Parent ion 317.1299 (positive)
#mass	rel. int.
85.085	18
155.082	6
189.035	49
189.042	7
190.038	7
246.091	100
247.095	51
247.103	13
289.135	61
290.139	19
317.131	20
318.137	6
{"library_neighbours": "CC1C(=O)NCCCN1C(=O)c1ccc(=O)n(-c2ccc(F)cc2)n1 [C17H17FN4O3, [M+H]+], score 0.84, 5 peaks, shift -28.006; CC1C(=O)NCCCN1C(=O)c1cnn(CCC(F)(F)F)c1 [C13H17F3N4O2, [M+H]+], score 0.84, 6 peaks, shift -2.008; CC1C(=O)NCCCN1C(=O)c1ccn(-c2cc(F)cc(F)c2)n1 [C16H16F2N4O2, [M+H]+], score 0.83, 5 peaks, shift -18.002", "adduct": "[M+H]+", "formula": "C17H17FN2O3", "fragments": "289.135 C16H18FN2O2+, 189.035 C11H6FO2+", "neutral_losses": "CO (carbon monoxide) to 289.135", "smiles": "CC1C(=O)NCCCN1C(=O)c1ccc(-c2ccc(F)cc2)o1", "name": "(3S)-4-[5-(4-fluorophenyl)furan-2-carbonyl]-3-methyl-1,4-diazepan-2-one", "instrument": "Bruker timsTOF Pro 2", "collision_energy": "20 eV", "ccs": "174.1"}
